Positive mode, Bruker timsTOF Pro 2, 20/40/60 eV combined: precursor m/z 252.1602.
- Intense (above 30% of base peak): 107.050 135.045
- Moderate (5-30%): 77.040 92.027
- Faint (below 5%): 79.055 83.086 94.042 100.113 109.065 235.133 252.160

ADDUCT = [M+H]+
FORMULA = C14H21NO3
SMILES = COc1cccc(C(=O)NC(CO)CC(C)C)c1
